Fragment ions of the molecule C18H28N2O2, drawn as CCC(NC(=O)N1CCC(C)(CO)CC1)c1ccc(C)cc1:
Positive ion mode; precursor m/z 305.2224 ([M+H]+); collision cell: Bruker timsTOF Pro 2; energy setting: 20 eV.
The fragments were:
# S (above 30% of base peak)
130.123 [C7H16NO+],133.102 [C10H13+],156.103 [C8H14NO2+],173.129 [C8H17N2O2+],305.223 [C18H29N2O2+]
# M (5-30%)
105.070 [C8H9+]
# W (below 5%)
112.112 [C7H14N+]
CCS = 179.4
